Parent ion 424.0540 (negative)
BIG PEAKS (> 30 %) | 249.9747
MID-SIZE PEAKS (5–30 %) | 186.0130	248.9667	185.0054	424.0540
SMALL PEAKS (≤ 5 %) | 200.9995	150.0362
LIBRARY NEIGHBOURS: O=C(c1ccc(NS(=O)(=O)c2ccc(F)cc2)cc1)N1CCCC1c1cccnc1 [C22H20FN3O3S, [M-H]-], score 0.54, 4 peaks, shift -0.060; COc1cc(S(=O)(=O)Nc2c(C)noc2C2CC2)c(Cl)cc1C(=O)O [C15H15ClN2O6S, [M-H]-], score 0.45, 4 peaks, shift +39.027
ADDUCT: [M-H]-
FORMULA: C18H17ClFN3O4S
SMILES: CC(=O)Nc1cc(F)c(S(=O)(=O)N2c3ccccc3NC(=O)C2(C)C)cc1Cl
INSTRUMENT: Bruker timsTOF Pro 2
COLLISION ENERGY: 20 eV
CCS: 179.5
